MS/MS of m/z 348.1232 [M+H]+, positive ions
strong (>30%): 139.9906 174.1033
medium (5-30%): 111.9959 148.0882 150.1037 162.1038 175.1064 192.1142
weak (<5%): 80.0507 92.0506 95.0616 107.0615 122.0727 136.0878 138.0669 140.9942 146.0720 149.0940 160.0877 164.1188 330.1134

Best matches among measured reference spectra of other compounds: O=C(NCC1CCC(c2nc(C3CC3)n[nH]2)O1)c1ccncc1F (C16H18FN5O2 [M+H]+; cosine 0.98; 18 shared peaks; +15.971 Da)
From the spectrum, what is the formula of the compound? C16H18ClN5O2
How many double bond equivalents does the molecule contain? 10
Can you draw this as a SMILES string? O=C(NCC1CCC(c2nc(C3CC3)n[nH]2)O1)c1ccncc1Cl
Which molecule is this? 3-chloro-N-{[(2R,5S)-5-(3-cyclopropyl-1H-1,2,4-triazol-5-yl)oxolan-2-yl]methyl}pyridine-4-carboxamide
Instrument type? Bruker timsTOF Pro 2
Energy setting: 40 eV
CCS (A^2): 179.7
